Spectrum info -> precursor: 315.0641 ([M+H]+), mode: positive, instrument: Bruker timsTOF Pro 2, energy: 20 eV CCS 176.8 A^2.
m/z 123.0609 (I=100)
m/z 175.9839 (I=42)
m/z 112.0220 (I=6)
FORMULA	C13H15FN2O2S2
FRAGMENTS	175.9839 C5H6NO2S2+; 123.0609 C8H8F+; 112.0220 C5H6NS+
NAME	5-({[(4-fluoro-3-methylphenyl)methyl]amino}methyl)thiophene-2-sulfonamide
SMILES	Cc1cc(CNCc2ccc(S(N)(=O)=O)s2)ccc1F
